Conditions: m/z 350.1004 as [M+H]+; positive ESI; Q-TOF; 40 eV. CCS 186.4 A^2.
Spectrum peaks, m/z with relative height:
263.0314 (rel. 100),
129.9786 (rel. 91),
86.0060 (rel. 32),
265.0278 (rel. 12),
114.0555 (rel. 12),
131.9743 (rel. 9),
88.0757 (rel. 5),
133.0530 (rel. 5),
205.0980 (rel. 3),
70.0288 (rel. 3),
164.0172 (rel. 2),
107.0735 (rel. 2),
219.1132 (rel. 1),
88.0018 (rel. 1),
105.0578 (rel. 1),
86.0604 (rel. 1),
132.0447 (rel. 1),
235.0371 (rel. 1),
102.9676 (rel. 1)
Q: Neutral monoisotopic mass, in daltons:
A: 349.0919
Q: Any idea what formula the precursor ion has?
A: C16H20N3O2S2+
Q: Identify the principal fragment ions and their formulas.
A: 263.0314 C12H11N2OS2+; 129.9786 C4H4NS2+; 86.0060 C3H4NS+
Q: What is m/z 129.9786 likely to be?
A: C4H4NS2+
Q: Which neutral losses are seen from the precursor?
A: C4H9NO (morpholine) to 263.0314
Q: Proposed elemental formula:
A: C16H19N3O2S2
Q: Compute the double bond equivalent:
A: 9
Q: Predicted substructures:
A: urea, benzene ring, morpholine, thiazole
Q: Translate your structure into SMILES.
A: Cc1csc(Sc2ccc(NC(=O)N3CCOCC3)c(C)c2)n1
Q: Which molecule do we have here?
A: N-{2-methyl-4-[(4-methyl-1,3-thiazol-2-yl)sulfanyl]phenyl}morpholine-4-carboxamide
